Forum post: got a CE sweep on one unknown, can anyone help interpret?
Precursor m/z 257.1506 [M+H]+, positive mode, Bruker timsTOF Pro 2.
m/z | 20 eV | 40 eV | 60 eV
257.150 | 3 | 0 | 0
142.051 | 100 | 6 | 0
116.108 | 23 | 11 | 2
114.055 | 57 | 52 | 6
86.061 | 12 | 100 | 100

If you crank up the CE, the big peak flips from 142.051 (C6H8NO3+) to 86.061 (C4H8NO+).
{"fragments": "142.051 C6H8NO3+, 116.108 C6H14NO+, 114.055 C5H8NO2+, 86.061 C4H8NO+", "formula": "C12H20N2O4", "smiles": "C1(=O)COCCN1CC(=O)N1CCOCC(C)C1"}
